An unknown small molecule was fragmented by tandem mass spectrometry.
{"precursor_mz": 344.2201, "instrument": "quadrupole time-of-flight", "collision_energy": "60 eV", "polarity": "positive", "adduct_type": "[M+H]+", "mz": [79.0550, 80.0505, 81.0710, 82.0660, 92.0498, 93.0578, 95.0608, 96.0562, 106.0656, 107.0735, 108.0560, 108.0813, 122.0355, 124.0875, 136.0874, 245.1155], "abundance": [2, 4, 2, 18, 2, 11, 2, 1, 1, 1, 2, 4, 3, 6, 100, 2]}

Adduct [M+H]+ -> M = 344.2201 - 1.0073 = 343.2128 Da
Elemental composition C17H25N7O (+2.2 ppm, RDBE 9), picked from 23 formulas within 10 ppm.
Interpreting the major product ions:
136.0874 C7H10N3+, loss of C10H16N4O
124.0875 C6H10N3+, loss of C11H16N4O
93.0578 C6H7N+, loss of C11H19N6O
82.0660 C5H8N+, loss of C12H18N6O
80.0505 C5H6N+, loss of C12H20N6O
Substructures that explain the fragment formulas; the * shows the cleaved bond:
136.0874 *Cc1nnc2n1CCCC2
124.0875 *c1nnc2n1CCCC2
82.0660 *CCC1CC1N*
80.0505 *CCC1CC1N*
Result: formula C17H25N7O, SMILES CCCC1CC1NC(=O)Nc1cnn(Cc2nnc3n2CCCC3)c1
